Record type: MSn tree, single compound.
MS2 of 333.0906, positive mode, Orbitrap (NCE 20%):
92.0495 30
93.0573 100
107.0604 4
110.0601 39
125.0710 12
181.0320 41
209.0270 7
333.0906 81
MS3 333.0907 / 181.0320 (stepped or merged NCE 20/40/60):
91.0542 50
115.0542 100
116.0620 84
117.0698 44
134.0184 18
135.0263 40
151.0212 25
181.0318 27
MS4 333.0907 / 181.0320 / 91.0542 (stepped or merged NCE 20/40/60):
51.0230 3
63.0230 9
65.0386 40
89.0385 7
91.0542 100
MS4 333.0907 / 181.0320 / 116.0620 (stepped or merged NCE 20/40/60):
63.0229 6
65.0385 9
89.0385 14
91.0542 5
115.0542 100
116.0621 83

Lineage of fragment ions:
C16H17N2O4S+, minus C7H8N2O2 gives C9H9O2S+, minus C2H2O2S gives C7H7+
C16H17N2O4S+, minus C7H8N2O2 gives C9H9O2S+, minus HO2S gives C9H8+
Q: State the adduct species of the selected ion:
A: [M+H]+
Q: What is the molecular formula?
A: C16H16N2O4S
Q: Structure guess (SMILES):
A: O=C(NOCc1cccnc1)C1CCS(=O)(=O)c2ccccc21
